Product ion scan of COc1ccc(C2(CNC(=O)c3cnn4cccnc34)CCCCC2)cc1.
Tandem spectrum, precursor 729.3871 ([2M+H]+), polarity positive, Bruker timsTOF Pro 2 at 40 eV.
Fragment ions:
121.0650 (int. 8)
146.0352 (int. 20)
163.0619 (int. 28)
257.1378 (int. 3)
365.1980 (int. 100)
Ion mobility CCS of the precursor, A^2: 273.6
